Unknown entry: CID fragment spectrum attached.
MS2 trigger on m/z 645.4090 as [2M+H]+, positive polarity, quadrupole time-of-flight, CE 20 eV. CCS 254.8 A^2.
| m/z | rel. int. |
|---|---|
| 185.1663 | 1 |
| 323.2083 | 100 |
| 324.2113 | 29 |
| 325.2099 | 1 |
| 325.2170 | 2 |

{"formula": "C16H26N4O3", "smiles": "Cc1noc(C)c1NC(=O)N1CCCC(CNC(=O)C(C)C)C1", "name": "N-(3,5-dimethyl-1,2-oxazol-4-yl)-3-[(2-methylpropanamido)methyl]piperidine-1-carboxamide"}
